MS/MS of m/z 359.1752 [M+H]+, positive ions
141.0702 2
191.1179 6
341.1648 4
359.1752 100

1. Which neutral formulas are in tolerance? C23H22N2O2 (-0.6 ppm), C20H26ClF3 (+1.1 ppm), C18H25F3N2S (-3.2 ppm), C17H33Cl2FS (+4.2 ppm), C12H25ClF2N6O2 (-4.6 ppm); 32 CHNOPSFCl formulas within 5 ppm
2. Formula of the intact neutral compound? C23H22N2O2
3. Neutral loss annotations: H2O (water) to 341.1648
4. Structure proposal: O=C(Cc1cccc2ccccc12)Nc1cccc(N2CCCCC2=O)c1
5. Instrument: Orbitrap ID-X
6. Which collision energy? NCE 20%
